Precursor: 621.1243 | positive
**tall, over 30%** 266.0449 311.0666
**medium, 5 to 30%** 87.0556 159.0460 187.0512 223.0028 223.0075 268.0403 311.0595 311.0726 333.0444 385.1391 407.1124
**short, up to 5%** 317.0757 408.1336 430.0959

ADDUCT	[2M+H]+
NEUTRAL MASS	310.0599
FORMULA	C11H13F3N2O3S
FRAGMENTS	87.0556 C3H7N2O+
SMILES	Cc1ccc(S(=O)(=O)N(C)CC(N)=O)cc1C(F)(F)F
INSTRUMENT	Bruker timsTOF Pro 2
COLLISION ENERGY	20/40/60 eV combined
CCS	237.7
